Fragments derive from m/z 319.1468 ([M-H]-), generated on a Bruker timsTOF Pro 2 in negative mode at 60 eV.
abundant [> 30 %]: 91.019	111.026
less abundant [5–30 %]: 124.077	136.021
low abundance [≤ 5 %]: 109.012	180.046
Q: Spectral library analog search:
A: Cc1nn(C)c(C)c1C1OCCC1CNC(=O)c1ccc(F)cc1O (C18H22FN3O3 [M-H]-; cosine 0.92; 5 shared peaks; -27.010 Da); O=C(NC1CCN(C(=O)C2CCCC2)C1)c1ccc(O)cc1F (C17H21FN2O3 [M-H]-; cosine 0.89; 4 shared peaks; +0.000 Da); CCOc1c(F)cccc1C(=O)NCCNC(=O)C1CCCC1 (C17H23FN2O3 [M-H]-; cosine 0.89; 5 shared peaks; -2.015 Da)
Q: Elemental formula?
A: C17H21FN2O3
Q: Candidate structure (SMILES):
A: O=C(NC1CCCC(C(=O)NC2CC2)C1)c1cc(F)ccc1O
